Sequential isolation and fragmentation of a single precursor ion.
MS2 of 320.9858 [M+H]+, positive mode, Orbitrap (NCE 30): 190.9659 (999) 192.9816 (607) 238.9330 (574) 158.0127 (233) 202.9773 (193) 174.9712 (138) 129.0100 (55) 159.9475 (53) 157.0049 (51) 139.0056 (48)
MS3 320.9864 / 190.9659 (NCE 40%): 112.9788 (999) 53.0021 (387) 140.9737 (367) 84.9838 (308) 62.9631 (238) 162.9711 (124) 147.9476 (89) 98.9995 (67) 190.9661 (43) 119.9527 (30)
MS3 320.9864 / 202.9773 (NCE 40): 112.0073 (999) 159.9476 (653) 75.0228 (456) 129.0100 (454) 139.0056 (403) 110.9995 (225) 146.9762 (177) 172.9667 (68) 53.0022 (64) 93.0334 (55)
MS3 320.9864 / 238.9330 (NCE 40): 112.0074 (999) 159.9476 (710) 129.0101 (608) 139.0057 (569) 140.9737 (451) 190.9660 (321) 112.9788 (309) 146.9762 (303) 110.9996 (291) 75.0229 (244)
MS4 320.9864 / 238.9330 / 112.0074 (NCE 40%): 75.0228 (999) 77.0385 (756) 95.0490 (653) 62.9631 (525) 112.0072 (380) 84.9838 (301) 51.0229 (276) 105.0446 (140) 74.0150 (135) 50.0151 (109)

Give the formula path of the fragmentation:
C11H11Cl2N2O3S+, minus C4H6N2 gives C7H5Cl2O3S+, minus CClO3S gives C6H5Cl+
What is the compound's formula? C11H10Cl2N2O3S. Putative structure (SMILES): COc1cc(Cl)c(S(=O)(=O)n2ccc(C)n2)cc1Cl.
